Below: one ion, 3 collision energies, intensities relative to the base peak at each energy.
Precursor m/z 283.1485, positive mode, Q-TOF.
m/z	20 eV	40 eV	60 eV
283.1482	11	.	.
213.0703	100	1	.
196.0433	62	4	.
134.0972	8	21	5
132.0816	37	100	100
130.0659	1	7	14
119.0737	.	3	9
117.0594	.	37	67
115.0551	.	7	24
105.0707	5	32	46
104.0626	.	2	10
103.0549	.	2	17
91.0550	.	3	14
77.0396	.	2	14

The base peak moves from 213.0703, C9H13N2O2S+, at the lowest energy to 132.0816, C9H10N+, at the highest.
ADDUCT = [M+H]+
FORMULA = C14H22N2O2S
SMILES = CC(C)C(C)NS(=O)(=O)N1CCc2ccccc2C1
